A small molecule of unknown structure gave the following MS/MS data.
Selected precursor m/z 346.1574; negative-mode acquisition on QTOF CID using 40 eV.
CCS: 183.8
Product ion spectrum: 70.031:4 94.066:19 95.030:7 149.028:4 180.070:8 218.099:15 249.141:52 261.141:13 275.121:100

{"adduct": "[M-H]-", "formula": "C18H22FN3O3", "smiles": "O=C1CCN(CC(=O)NC(c2ccc(F)cc2)C2CCCC2)C(=O)N1"}
